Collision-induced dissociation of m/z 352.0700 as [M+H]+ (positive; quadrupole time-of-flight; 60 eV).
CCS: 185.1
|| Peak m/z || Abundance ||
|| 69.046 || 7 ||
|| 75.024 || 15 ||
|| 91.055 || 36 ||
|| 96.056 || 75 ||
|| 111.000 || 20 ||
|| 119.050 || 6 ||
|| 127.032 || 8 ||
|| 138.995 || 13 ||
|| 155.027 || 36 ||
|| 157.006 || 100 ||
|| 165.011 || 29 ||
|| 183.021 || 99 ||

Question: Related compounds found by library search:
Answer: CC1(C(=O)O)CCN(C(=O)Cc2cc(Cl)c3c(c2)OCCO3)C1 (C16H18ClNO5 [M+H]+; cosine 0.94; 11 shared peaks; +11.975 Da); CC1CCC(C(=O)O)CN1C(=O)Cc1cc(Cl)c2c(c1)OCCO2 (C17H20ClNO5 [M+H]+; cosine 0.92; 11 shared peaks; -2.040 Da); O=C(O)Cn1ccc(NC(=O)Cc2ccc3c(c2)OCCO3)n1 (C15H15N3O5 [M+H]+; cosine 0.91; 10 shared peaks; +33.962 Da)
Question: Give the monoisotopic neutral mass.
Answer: 351.0622
Question: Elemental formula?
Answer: C15H14ClN3O5
Question: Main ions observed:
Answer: 183.021 C9H8ClO2+; 165.011 C9H6ClO+; 157.006 C7H6ClO2+; 155.027 C8H8ClO+; 111.000 C6H4Cl+; 96.056 C4H6N3+; 91.055 C7H7+; 75.024 C6H3+
Question: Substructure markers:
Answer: 91.055 = benzyl/tropylium
Question: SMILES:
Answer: O=C(O)Cn1ccc(NC(=O)Cc2cc(Cl)c3c(c2)OCCO3)n1
Question: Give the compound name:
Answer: 2-{3-[2-(8-chloro-2,3-dihydro-1,4-benzodioxin-6-yl)acetamido]-1H-pyrazol-1-yl}acetic acid
